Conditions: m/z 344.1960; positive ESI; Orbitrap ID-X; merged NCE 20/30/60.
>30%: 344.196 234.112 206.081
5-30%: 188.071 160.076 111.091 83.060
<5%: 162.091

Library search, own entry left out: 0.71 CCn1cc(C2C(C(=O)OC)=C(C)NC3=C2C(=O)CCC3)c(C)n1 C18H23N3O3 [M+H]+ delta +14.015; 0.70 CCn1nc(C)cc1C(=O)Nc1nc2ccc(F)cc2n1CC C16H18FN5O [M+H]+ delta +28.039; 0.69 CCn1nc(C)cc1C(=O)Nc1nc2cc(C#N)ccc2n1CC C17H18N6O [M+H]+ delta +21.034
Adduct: [M+H]+
Computed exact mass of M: 343.1896
State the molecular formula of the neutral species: C19H25N3O3
For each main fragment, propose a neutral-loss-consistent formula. 234.112 C13H16NO3+, 206.081 C11H12NO3+, 111.091 C6H11N2+
Assigned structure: CCOC(=O)C1=C(C)NC2=C(C(=O)CCC2)C1c1cnn(CC)c1C
